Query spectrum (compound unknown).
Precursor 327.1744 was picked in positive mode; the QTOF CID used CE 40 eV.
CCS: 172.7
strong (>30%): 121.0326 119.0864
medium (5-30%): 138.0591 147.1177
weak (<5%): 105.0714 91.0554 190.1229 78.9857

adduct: [M+H]+
neutral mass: 326.1664
precursor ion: C16H27N2O3S+
fragments: 138.0591 C4H12NO2S+; 121.0326 C4H9O2S+; 119.0864 C9H11+
formula: C16H26N2O3S
rdbe: 5
groups: sulfone, urea, benzene ring
smiles: Cc1cc(C)cc(CC(C)NC(=O)NCCCS(C)(=O)=O)c1
